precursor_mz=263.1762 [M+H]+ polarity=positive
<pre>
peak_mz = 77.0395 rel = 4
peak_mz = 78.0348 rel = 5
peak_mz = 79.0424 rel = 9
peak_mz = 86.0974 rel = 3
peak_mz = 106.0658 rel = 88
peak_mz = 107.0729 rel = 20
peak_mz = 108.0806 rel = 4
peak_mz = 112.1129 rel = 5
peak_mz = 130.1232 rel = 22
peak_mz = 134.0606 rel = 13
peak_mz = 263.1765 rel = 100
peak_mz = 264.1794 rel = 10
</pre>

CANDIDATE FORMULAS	C12H23FN2O3 (-1.3 ppm), C15H22N2O2 (+3.0 ppm), C13H27O3P (-3.3 ppm), C8H19FN8O (+8.9 ppm), C12H26N2O2S (-9.8 ppm); 8 CHNOPSFCl formulas within 10 ppm
FORMULA	C15H22N2O2
SMILES	n1cccc(C(C)C(=O)N2CCCOC(C)(C)C2)c1
INSTRUMENT	Bruker timsTOF Pro 2
COLLISION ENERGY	stepped 20/40/60 eV
CCS	167.0
